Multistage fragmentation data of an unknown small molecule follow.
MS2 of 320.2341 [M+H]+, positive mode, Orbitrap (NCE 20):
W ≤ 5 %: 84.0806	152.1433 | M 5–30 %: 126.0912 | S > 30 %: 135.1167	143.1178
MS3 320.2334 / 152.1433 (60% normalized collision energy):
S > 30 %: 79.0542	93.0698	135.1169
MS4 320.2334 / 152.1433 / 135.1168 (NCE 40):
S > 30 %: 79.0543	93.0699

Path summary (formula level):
C18H30N3O2+, minus C8H12N2O2 gives C10H18N+, minus H3N gives C10H15+
Q: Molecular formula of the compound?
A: C18H29N3O2
Q: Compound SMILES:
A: CC(=O)N1CCC(NC(=O)NC23CC4CC(CC(C4)C2)C3)CC1
